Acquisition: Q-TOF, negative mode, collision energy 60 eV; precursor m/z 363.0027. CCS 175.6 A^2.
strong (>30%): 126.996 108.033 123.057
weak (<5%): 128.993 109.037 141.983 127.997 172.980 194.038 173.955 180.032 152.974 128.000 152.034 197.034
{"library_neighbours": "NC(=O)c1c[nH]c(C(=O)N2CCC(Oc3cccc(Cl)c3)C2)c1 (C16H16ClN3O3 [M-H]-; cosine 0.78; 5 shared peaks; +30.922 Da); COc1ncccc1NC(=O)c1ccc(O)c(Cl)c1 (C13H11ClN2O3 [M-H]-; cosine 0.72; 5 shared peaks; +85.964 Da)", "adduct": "[M-H]-", "candidate_formulas": "C13H11ClF2N2O4S (+1.0 ppm), C9H11Cl2N8O2P (-5.5 ppm), C8H13F5O6S2 (+7.2 ppm), C18H9N2O3PS (+7.8 ppm); 173 CHNOPSFCl formulas within 10 ppm", "formula": "C13H11ClF2N2O4S", "groups": "sulfonamide; benzene ring; pyridine; aryl chloride", "smiles": "Cn1cccc(NS(=O)(=O)c2ccc(OC(F)F)c(Cl)c2)c1=O"}
